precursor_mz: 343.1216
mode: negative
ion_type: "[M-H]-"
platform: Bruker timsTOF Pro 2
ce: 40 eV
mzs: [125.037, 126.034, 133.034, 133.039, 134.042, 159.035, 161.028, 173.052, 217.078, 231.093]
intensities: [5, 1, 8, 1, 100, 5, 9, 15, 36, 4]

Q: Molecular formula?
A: C17H17FN4O3
Q: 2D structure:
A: Cc1noc(C2CN(C(=O)c3cc4cc(F)ccc4[nH]3)CC(C)O2)n1
